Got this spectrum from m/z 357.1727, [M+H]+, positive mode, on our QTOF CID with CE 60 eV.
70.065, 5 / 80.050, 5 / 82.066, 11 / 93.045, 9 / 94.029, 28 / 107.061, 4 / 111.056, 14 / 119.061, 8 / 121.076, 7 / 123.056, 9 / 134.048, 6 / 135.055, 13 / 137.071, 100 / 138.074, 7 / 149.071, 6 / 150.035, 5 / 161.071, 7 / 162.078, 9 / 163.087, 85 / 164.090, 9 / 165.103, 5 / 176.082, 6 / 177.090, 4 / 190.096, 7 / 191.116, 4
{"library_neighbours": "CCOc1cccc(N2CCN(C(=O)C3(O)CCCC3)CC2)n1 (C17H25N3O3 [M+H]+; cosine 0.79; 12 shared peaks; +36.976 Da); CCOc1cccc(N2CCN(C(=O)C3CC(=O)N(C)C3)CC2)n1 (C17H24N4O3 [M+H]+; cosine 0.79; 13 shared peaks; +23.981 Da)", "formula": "C19H21FN4O2", "fragments": "163.087 C9H11N2O+, 162.078 C9H10N2O+, 137.071 C7H9N2O+, 135.055 C7H7N2O+, 123.056 C6H7N2O+, 94.029 C5H4NO+, 93.045 C5H5N2+, 82.066 C5H8N+", "smiles": "CCOc1cccc(N2CCN(Cc3nc4cc(F)ccc4o3)CC2)n1"}
